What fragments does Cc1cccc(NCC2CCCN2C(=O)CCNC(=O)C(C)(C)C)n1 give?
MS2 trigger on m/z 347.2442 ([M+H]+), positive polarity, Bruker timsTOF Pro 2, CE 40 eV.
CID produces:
Strong (>30%): 138.092 [C8H12NO+],228.150 [C14H18N3+] | Medium (5-30%): 84.081 [C5H10N+],192.151 [C11H18N3+],156.102 [C8H14NO2+],109.076 [C6H9N2+],246.160 [C14H20N3O+],114.092 [C6H12NO+]
Ion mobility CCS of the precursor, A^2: 181.4
